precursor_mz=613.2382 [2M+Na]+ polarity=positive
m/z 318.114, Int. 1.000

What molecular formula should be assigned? C15H21NO3S
Give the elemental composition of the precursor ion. C30H42N2NaO6S2+
Rings/DBs: 6
Instrument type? Bruker timsTOF Pro 2
Energy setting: 20 eV
Collision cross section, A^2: 234.9
